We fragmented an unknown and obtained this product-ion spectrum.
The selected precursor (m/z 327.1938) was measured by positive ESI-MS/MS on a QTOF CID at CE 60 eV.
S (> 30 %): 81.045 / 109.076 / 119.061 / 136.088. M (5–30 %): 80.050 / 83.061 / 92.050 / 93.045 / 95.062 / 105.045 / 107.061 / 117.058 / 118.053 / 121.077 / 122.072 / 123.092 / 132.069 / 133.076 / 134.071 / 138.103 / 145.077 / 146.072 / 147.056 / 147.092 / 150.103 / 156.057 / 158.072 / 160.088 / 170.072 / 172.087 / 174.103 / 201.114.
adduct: [M+H]+
neutral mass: 326.1855
precursor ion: C17H23N6O+
fragments: 136.088 C7H10N3+; 119.061 C7H7N2+; 109.076 C6H9N2+
formula: C17H22N6O
rdbe: 10
groups: lactam, aniline nitrogen, pyrazole, pyrimidine
smiles: CCn1cc(C2NC(=O)CCC2Nc2ccnc(C3CC3)n2)cn1
